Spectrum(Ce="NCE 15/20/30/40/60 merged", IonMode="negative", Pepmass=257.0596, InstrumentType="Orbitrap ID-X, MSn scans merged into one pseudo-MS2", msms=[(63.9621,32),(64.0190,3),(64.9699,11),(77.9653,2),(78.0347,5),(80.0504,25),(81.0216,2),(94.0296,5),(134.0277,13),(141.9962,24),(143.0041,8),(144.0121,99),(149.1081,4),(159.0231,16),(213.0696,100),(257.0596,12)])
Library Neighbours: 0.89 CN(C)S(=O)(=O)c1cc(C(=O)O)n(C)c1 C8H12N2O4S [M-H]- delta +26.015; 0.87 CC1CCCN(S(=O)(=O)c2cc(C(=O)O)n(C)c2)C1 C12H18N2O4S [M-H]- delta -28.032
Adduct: [M-H]-
Candidate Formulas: C10H14N2O4S (-2.1 ppm), C8H8F2N6O2 (-3.1 ppm), C11H15O5P (+4.5 ppm), C18H10O2 (-4.7 ppm), C16H9F3 (+4.8 ppm); 17 CHNOPSFCl formulas within 5 ppm
Formula: C10H14N2O4S
Precursor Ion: C10H13N2O4S-
Smiles: Cn1cc(S(=O)(=O)N2CCCC2)cc1C(=O)O
